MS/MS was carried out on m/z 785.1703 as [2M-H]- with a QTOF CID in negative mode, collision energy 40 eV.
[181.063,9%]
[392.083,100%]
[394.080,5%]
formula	C18H17ClFN3O4
smiles	Cc1cc(O)cc(=O)n1CC(=O)NC1CC(=O)N(c2ccc(Cl)c(F)c2)C1
